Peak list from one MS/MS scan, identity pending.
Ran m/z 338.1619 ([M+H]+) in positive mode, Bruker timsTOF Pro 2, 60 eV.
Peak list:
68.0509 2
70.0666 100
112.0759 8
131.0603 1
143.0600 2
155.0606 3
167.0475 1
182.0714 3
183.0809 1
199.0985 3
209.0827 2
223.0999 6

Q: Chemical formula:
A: C18H19N5O2
Q: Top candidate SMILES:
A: CC(=O)N1CCCC1C(=O)Nc1cc(C)n(-c2cccc(C#N)c2)n1
